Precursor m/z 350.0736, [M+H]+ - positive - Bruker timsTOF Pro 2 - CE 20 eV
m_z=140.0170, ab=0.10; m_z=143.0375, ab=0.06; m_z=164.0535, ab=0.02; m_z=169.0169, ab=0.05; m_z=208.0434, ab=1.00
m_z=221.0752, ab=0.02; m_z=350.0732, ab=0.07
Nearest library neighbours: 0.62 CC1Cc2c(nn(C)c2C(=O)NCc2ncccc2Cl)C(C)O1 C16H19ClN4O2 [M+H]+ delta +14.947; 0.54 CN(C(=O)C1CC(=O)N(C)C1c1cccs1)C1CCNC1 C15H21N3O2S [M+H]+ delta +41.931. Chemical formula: C16H16ClN3O2S. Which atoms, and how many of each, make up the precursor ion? C16H17ClN3O2S+. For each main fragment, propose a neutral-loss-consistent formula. 208.0434 C10H10NO2S+, 169.0169 C7H6ClN2O+, 143.0375 C6H8ClN2+, 140.0170 C6H6NOS+. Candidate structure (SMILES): Cc1cc(NC(=O)C2CC2)sc1C(=O)N(C)c1ccc(Cl)cn1.
